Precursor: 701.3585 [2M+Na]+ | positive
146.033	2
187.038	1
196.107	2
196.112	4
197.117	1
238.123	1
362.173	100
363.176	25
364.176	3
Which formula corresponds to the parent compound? C21H25NO3
Proposed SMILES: COc1ccc(OCC(=O)N2CCC(Cc3ccccc3)CC2)cc1
Instrument: Bruker timsTOF Pro 2
CE: 60 eV
Collision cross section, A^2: 284.5
